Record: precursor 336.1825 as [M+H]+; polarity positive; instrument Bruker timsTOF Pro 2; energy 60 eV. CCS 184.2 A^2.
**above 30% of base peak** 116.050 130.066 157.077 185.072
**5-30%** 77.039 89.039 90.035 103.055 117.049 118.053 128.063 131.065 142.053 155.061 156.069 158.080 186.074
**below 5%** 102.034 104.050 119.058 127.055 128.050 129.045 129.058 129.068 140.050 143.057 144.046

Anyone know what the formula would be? C19H21N5O
Assigned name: 1-[4-(5-methyl-1H-pyrazol-1-yl)benzoyl]-3-(1H-pyrazol-1-yl)piperidine
SMILES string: Cc1ccnn1-c1ccc(C(=O)N2CCCC(n3cccn3)C2)cc1
